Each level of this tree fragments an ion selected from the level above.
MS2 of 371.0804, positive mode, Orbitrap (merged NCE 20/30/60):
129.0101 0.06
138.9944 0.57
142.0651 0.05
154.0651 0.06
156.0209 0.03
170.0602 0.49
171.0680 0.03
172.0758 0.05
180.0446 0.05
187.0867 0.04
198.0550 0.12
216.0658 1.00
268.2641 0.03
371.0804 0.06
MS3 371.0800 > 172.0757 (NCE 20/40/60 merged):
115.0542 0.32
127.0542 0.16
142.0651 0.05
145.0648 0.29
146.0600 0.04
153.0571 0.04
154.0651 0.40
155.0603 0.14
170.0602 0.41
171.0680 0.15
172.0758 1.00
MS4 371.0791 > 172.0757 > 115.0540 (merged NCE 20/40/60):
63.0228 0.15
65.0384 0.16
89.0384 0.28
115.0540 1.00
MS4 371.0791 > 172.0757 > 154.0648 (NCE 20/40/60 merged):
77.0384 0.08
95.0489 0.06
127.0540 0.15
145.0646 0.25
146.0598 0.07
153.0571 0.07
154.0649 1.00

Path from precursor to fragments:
C19H16ClN2O4+ -(C8H6ClNO3)-> C11H10NO+ -(C2H3NO)-> C9H7+
C19H16ClN2O4+ -(C8H6ClNO3)-> C11H10NO+ -(H2O)-> C11H8N+
Adduct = [M+H]+
Formula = C19H15ClN2O4
Smiles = O=C(NC(Cc1cc(=O)[nH]c2ccccc12)C(=O)O)c1ccc(Cl)cc1
Name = rebamipide
